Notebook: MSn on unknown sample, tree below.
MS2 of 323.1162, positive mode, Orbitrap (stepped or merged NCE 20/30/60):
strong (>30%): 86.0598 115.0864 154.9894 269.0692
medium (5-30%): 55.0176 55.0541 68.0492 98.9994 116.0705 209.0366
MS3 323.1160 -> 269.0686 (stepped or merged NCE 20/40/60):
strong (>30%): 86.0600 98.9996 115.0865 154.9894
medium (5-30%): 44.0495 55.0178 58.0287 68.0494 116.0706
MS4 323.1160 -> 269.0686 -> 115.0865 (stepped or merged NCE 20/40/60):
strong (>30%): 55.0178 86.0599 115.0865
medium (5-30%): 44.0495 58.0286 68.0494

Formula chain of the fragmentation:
C16H20ClN2O3+ -(C4H6)-> C12H14ClN2O3+ -(C7H3ClO2)-> C5H11N2O+
How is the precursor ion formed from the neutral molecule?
[M+H]+
Based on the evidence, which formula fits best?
C16H19ClN2O3
Structure, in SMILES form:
CNC(=O)C1CN(C(=O)c2c(Cl)cccc2OCC2CC2)C1
